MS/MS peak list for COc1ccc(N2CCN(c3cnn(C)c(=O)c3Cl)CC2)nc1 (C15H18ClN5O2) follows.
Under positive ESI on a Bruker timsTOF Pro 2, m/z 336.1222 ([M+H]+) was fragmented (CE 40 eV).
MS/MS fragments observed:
# +++ over 30%
136.0639 151.0875 162.0796 177.1030 186.0439
# ++ 5 to 30%
108.0453 134.0844 149.0716
Collision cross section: 181.1
